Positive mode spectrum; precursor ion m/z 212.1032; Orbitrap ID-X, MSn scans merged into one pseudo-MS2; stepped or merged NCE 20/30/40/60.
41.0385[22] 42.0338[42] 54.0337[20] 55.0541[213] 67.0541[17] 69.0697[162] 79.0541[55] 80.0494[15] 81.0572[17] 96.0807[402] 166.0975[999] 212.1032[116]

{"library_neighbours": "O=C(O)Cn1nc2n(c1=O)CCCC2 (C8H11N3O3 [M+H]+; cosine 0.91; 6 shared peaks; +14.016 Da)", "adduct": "[M+H]+", "neutral_mass": "211.0957", "formula": "C9H13N3O3", "smiles": "c12nn(CC(=O)O)c(=O)n1CCCCC2"}
